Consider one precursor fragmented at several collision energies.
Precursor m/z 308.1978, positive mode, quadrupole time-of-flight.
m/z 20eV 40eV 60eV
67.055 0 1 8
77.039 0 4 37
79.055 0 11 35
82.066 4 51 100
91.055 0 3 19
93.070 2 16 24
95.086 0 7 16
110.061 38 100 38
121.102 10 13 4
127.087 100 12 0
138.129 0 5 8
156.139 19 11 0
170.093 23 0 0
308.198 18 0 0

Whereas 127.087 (C6H11N2O+) is the most intense fragment under gentle conditions, 82.066 (C5H8N+) prevails under harsh ones.
Which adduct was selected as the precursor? [M+H]+
Annotated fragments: 170.093 C7H12N3O2+; 156.139 C9H18NO+; 127.087 C6H11N2O+; 121.102 C9H13+; 110.061 C6H8NO+; 95.086 C7H11+; 93.070 C7H9+; 91.055 C7H7+
Which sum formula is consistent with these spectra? C16H25N3O3
Structure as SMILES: CCc1nc(CNC(=O)NC2CCOC23CCCCC3)co1
